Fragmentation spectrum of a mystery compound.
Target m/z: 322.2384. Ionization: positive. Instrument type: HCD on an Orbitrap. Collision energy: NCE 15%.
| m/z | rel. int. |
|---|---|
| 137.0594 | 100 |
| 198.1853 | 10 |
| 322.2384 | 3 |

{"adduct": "[M+H]+", "neutral_mass": "321.2304", "precursor_ion": "C19H32NO3+", "fragments": "198.1853 C12H24NO+, 137.0594 C8H9O2+", "formula": "C19H31NO3", "rdbe": "5", "class": "Benzenoids > Phenols", "groups": "amide, phenol, methoxy, benzene ring, long alkyl chain", "name": "homodihydrocapsaicin", "smiles": "COc1cc(CNC(=O)CCCCCCCC(C)C)ccc1O"}
